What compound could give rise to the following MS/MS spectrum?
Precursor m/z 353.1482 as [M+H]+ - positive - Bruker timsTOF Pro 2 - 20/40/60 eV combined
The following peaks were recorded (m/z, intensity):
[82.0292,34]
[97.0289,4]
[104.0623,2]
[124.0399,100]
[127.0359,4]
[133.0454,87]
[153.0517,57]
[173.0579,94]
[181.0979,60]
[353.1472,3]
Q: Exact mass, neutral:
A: 352.1399
Q: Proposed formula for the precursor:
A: C18H20F3N2O2+
Q: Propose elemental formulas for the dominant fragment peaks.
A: 181.0979 C9H13N2O2+; 173.0579 C9H8F3+; 127.0359 C7H5F2+; 124.0399 C6H6NO2+; 82.0292 C4H4NO+
Q: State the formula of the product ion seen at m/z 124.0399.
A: C6H6NO2+
Q: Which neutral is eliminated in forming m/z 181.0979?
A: C9H7F3
Q: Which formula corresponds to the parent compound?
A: C18H19F3N2O2
Q: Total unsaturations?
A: 9
Q: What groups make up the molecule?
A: amide, benzene ring, trifluoromethyl
Q: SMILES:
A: Cc1noc(C)c1C(=O)N(C1CC1)C(C)c1cccc(C(F)(F)F)c1
